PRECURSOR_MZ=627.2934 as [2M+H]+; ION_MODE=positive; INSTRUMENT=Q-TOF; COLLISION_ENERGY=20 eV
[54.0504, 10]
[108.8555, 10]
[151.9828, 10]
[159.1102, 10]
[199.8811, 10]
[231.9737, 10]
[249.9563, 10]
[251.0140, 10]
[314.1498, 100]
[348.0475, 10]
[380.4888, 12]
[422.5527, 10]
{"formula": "C17H19N3O3", "name": "N-[4-(diethylcarbamoyl)phenyl]-6-oxo-1,6-dihydropyridine-3-carboxamide", "smiles": "CCN(CC)C(=O)c1ccc(NC(=O)c2ccc(=O)[nH]c2)cc1"}
